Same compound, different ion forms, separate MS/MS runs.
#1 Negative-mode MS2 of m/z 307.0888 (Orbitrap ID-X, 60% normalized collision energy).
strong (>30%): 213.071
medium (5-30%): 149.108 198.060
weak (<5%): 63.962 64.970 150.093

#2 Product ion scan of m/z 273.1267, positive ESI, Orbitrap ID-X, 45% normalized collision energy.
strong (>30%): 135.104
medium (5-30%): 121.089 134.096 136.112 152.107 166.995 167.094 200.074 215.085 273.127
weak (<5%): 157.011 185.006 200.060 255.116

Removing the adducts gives 272.1194 from 307.0888 as [M+Cl]-; 272.1194 from 273.1267 as [M+H]+.
1. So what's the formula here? C12H20N2O3S
2. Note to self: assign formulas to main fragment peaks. from the [M+H]+ precursor, 215.085 C9H15N2O2S+; 200.074 C9H14NO2S+; 136.112 C9H14N+; 135.104 C9H13N+; 134.096 C9H12N+
3. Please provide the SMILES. CC(O)CNS(=O)(=O)c1ccc(C(C)(C)C)nc1
